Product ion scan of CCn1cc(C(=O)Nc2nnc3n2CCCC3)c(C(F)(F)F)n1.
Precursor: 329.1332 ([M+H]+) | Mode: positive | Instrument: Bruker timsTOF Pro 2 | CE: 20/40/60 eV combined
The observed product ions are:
m/z: 87.0049; relInt: 6 / m/z: 143.0059; relInt: 8; ann: C5HF2N2O+ / m/z: 163.0123; relInt: 79; ann: C5H2F3N2O+ / m/z: 191.0434; relInt: 51; ann: C7H6F3N2O+ / m/z: 241.0835; relInt: 2 / m/z: 261.0901; relInt: 18; ann: C11H10FN6O+ / m/z: 289.1216; relInt: 40; ann: C13H14FN6O+ / m/z: 309.1278; relInt: 30; ann: C13H15F2N6O+ / m/z: 329.1349; relInt: 100; ann: C13H16F3N6O+
